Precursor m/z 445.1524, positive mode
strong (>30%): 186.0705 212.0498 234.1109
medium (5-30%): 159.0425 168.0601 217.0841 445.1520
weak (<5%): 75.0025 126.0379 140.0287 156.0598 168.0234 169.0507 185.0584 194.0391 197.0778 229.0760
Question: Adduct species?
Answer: [M+H]+
Question: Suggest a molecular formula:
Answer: C19H23F3N4O3S
Question: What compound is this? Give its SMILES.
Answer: COCCC(NC(=O)Nc1nnc(C2CCOCC2)s1)c1cccc(C(F)(F)F)c1
Question: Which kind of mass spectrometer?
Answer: Bruker timsTOF Pro 2
Question: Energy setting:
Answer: 20/40/60 eV combined
Question: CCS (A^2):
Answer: 208.5
